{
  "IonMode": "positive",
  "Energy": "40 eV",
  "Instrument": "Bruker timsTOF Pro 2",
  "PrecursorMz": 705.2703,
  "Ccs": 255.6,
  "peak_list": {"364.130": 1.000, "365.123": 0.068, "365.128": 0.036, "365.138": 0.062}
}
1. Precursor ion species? [2M+Na]+
2. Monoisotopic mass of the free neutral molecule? 341.1409
3. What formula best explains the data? C15H23N3O4S
4. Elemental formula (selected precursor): C30H46N6NaO8S2+
5. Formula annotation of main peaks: 364.130 C15H23N3NaO4S+
